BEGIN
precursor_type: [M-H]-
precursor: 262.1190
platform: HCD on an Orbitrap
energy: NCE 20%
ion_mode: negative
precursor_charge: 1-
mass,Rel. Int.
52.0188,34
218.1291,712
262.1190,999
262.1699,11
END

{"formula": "C13H17N3O3", "smiles": "Cc1ccc(C(=O)N2CCCC(C)(C(=O)O)C2)nn1"}
